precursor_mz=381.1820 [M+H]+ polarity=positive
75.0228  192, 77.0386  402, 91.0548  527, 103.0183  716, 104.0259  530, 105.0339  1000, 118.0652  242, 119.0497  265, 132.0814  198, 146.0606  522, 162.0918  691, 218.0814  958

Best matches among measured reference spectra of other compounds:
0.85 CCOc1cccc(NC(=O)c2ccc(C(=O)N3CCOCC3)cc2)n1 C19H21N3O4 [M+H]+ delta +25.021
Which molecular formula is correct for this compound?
C22H24N2O4
Fragment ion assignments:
218.0814 C12H12NO3+; 162.0918 C10H12NO+; 105.0339 C7H5O+; 104.0259 C7H4O+; 103.0183 C7H3O+
Characteristic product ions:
105.0339 = benzoyl, 77.0386 = phenyl
Canonical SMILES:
O=C(c1ccc(C(=O)N2CCC(Oc3ccccc3)C2)cc1)N1CCOCC1
What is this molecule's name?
4-{4-[(3R)-3-phenoxypyrrolidine-1-carbonyl]benzoyl}morpholine
MS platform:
Bruker timsTOF Pro 2
Collision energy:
60 eV
Collision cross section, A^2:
199.3
